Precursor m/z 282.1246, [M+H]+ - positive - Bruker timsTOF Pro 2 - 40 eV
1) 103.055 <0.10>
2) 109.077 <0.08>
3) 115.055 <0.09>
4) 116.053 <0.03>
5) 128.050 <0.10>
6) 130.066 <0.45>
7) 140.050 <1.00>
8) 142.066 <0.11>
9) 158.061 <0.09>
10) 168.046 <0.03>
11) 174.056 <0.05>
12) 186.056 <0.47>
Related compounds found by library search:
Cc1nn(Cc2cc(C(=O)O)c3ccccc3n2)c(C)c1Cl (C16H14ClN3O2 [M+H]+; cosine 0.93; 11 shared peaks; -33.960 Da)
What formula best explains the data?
C16H15N3O2
Note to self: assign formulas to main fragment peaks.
186.056 C11H8NO2+, 174.056 C10H8NO2+, 158.061 C10H8NO+, 142.066 C10H8N+, 140.050 C10H6N+, 130.066 C9H8N+, 128.050 C9H6N+, 109.077 C6H9N2+
Which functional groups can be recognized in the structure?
carboxylic acid, benzene ring, pyridine, pyrazole
SMILES:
Cc1cc(C)n(Cc2cc(C(=O)O)c3ccccc3n2)n1
